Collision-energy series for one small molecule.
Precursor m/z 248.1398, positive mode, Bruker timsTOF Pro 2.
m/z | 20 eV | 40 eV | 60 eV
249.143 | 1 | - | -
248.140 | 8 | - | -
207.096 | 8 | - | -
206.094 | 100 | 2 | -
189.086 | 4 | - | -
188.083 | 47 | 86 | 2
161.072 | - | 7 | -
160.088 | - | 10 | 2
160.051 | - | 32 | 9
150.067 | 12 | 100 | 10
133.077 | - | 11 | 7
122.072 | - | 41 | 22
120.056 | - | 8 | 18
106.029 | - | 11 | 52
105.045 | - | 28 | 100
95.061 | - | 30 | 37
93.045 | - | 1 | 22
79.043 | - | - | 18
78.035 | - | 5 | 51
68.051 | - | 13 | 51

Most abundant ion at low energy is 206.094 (C10H12N3O2+); at high energy it is 105.045 (C6H5N2+).
Q: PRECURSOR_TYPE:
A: [M+H]+
Q: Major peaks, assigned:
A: 206.094 C10H12N3O2+; 188.083 C10H10N3O+; 160.051 C8H6N3O+; 150.067 C7H8N3O+; 133.077 C8H9N2+; 122.072 C6H8N3+; 120.056 C6H6N3+; 105.045 C6H5N2+
Q: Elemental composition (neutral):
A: C13H17N3O2
Q: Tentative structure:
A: CCC(=O)Nc1cc(-c2ccco2)nn1C(C)C
